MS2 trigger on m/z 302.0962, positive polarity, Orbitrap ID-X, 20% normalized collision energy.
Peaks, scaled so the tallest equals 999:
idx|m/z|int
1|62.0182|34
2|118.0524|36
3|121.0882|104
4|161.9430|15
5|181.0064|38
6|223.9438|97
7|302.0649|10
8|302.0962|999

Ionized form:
[M+H]+
Empirical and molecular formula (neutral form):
C15H15N3O2S
Give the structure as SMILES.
c1ccnc2[nH]cc(S(=O)(=O)Nc3cc(C)ccc3C)c12
